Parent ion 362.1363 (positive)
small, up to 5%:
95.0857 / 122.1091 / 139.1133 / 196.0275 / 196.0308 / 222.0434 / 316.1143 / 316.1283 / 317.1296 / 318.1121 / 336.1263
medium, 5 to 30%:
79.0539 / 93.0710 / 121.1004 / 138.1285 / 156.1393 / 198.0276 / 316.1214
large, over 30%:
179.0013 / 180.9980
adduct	[M+H]+
neutral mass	361.1306
formula	C17H20ClN5O2
fragments	156.1393 C9H18NO+, 138.1285 C9H16N+, 121.1004 C9H13+, 93.0710 C7H9+, 79.0539 C6H7+
rdbe	10
groups	amide; benzene ring; aryl chloride
smiles	O=C(NCC1CCC2(CCCC2)O1)c1ccc(-n2cnnn2)cc1Cl
instrument	Bruker timsTOF Pro 2
collision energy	20 eV
ccs	189.7
